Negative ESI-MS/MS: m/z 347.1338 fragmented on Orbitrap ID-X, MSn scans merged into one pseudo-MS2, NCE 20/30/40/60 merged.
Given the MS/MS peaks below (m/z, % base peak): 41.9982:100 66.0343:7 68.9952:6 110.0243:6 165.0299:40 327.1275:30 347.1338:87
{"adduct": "[M-H]-", "formula": "C14H19F3N4O3", "diagnostic_ions": "41.9982 = cyanate", "groups": "amide, tertiary amine, urea, piperazine, furan, trifluoromethyl", "smiles": "O=C(N)c1ccc(CNC(=O)N2CCN(CC(F)(F)F)C(C)C2)o1", "name": "N-[(5-carbamoylfuran-2-yl)methyl]-3-methyl-4-(2,2,2-trifluoroethyl)piperazine-1-carboxamide"}
